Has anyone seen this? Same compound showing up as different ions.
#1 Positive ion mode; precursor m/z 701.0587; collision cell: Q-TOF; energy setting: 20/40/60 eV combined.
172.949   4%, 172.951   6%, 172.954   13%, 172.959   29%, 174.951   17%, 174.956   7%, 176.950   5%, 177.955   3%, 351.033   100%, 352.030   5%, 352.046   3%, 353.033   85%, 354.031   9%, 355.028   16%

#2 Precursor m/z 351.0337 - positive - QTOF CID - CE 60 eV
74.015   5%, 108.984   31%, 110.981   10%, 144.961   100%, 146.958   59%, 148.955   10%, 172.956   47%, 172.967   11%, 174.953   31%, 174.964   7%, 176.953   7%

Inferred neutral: 350.0257 from 701.0587 as [2M+H]+; 350.0264 from 351.0337 as [M+H]+
{"formula": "C13H16Cl2N2O3S", "fragments": "from the [M+H]+ precursor, 172.956 C7H3Cl2O+; 144.961 C6H3Cl2+; 108.984 C6H2Cl+; 74.015 C6H2+", "smiles": "CS(=O)(=O)N1CCCN(C(=O)c2cccc(Cl)c2Cl)CC1"}
